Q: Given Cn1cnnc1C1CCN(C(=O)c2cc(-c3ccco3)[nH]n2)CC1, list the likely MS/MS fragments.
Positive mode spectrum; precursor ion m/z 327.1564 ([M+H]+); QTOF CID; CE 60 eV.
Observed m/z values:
strong (>30%): 161.0351 [C8H5N2O2+] 106.0299 167.1295 [C8H15N4+] 105.0341 150.1034 [C8H12N3+] 82.0662 [C5H8N+] 77.0398
medium (5-30%): 84.0566 [C3H6N3+]
Collision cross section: 242.8
